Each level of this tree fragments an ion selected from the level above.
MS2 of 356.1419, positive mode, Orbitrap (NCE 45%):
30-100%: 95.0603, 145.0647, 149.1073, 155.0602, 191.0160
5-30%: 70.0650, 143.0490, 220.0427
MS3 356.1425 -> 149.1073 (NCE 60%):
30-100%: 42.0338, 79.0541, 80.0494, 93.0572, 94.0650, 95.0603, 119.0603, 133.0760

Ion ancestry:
C19H22N3O2S+ -(C10H9NO2S)-> C9H13N2+
1. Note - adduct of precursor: [M+H]+
2. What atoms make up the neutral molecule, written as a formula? C19H21N3O2S
3. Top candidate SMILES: Cn1cc(C2CCCN(S(=O)(=O)c3cccc4ccccc34)C2)cn1
